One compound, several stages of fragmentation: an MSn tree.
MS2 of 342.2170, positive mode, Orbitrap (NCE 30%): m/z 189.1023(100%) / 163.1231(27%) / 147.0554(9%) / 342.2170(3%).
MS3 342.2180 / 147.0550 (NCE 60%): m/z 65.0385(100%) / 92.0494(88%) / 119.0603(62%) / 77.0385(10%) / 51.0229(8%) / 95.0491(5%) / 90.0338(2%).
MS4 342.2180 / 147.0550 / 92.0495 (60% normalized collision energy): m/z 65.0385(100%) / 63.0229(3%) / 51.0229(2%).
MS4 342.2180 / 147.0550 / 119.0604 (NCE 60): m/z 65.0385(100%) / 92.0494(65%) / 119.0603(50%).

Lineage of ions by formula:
C20H28N3O2+, minus C12H21NO gives C8H7N2O+, minus C2HNO gives C6H6N+
C20H28N3O2+, minus C12H21NO gives C8H7N2O+, minus CO gives C7H7N2+
Precursor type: [M+H]+
Empirical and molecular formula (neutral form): C20H27N3O2
Assigned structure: O=C(Nc1ccccc1N1CCCC1)NC1C2CCOC2C12CCC2
